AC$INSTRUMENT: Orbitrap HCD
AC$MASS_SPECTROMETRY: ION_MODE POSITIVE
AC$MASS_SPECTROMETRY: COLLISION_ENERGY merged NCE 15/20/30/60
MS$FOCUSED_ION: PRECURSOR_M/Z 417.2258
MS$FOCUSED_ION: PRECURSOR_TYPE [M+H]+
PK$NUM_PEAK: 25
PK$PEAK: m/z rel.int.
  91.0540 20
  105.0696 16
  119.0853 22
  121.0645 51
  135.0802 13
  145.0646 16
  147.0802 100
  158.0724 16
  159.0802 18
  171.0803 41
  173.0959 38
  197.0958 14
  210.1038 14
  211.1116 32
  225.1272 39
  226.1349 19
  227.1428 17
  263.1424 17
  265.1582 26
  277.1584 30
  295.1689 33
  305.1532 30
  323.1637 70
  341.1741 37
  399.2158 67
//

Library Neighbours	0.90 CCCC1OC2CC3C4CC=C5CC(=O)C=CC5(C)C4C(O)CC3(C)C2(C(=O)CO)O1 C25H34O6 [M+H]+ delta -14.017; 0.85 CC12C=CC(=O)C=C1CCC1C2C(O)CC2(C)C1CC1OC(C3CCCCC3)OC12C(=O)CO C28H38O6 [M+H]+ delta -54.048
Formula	C24H32O6
Neutral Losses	H2O (water) to 399.2158
Class	Steroids and steroid derivatives / Hydroxysteroids
Name	Desonide
Smiles	CC1(C)OC2CC3C4CCC5=CC(=O)C=CC5(C)C4C(O)CC3(C)C2(C(=O)CO)O1
